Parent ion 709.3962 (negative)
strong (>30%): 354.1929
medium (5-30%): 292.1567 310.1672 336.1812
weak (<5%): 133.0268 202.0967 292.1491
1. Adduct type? [2M-H]-
2. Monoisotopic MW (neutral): 355.2008
3. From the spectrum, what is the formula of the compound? C19H25N5O2
4. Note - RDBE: 10
5. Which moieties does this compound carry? amide, pyrazole, pyrimidine
6. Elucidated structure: CC1Cc2c(C(=O)N3CCc4nc(C(C)C)ncc4C3)n[nH]c2C(C)O1
7. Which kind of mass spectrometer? Bruker timsTOF Pro 2
8. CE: 60 eV
9. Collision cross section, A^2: 276.0
